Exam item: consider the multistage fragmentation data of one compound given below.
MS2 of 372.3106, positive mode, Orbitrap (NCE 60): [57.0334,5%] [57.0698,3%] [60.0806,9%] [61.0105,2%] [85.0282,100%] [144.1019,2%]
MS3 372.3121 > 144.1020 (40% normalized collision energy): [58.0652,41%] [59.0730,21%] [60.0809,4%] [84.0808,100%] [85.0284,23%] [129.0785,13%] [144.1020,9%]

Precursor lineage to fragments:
C21H42NO4+ -(C14H28O2)-> C7H14NO2+
1. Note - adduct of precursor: [M]+
2. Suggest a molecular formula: C21H42NO4+
3. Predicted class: Organic nitrogen compounds > Organonitrogen compounds > Quaternary ammonium salts
4. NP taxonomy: Fatty acids; Fatty esters
5. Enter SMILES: CCCCCCCCCCCCCC(=O)OC(CC(=O)O)C[N+](C)(C)C
6. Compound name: Tetradecanoylcarnitine
7. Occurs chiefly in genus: Homo
